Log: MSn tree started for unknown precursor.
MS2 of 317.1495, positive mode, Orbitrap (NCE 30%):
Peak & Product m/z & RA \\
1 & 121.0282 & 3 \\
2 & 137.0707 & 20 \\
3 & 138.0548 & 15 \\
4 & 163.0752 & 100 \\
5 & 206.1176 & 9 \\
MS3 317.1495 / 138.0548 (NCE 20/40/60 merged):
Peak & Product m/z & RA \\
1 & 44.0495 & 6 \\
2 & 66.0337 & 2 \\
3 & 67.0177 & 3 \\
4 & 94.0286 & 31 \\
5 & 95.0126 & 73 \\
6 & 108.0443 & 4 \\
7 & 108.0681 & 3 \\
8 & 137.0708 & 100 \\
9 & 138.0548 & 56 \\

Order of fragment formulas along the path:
C17H21N2O4+, minus C10H13NO2 gives C7H8NO2+
Question: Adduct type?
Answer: [M+H]+
Question: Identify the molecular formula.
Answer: C17H20N2O4
Question: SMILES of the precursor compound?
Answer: CCCOc1cccc(C(=O)NCCNC(=O)c2ccco2)c1
Question: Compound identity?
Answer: N-{2-[(3-propoxybenzoyl)amino]ethyl}-2-furamide
